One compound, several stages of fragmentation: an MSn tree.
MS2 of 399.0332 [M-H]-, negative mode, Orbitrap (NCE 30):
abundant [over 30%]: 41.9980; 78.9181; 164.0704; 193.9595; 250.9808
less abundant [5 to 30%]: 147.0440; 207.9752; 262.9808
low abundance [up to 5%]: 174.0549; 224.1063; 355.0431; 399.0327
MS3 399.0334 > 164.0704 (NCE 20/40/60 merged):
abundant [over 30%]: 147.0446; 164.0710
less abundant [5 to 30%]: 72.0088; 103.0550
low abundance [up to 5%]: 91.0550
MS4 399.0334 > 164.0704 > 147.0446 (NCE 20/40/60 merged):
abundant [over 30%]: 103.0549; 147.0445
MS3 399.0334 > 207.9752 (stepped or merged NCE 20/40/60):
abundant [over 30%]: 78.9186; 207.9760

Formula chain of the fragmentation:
C19H16BrN2O3- -(C10H6BrNO)-> C9H10NO2- -(H3N)-> C9H7O2-
C19H16BrN2O3- -(C10H9NO3)-> C9H7BrN-
formula	C19H17BrN2O3
class	Organic acids and derivatives > Carboxylic acids and derivatives > Amino acids, peptides, and analogues
smiles	Brc1cccc2c1ccn2CC(=O)NC(Cc1ccccc1)C(=O)O
